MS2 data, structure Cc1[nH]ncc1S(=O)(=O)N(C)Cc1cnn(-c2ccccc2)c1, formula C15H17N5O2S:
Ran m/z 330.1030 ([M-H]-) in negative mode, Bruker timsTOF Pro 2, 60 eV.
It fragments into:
80.039 | 100% [C4H4N2-] / 81.048 | 10% / 96.034 | 14% / 144.001 | 7% / 145.001 | 5%
